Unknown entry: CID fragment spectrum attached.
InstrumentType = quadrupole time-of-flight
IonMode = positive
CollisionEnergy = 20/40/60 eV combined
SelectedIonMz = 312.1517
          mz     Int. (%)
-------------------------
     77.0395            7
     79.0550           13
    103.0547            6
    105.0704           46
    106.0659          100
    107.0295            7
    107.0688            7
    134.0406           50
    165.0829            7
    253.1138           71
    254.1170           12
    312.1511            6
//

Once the [M+H]+ adduct is accounted for, M = 312.1517 - 1.0073 = 311.1444 Da.
28 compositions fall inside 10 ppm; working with C18H18FN3O (+3.3 ppm; RDBE 11).
Fragments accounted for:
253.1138 C16H14FN2+, loss of C2H5NO
165.0829 C9H10FN2+, loss of C9H9NO
134.0406 C8H5FN+, loss of C10H14N2O
107.0295 C7H4F+, loss of C11H15N3O
105.0704 C8H9+, loss of C10H10FN3O
Fragment-to-structure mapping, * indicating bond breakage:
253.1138 *C(c1ccccc1)N(C)Cc1ccc(F)c(C#N)c1
165.0829 *N(C)Cc1ccc(F)c(C#N)c1
134.0406 *Cc1ccc(F)c(C#N)c1
107.0295 *Cc1ccc(F)c(*)c1
Candidate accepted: CN(Cc1ccc(F)c(C#N)c1)C(CC(N)=O)c1ccccc1, C18H18FN3O.
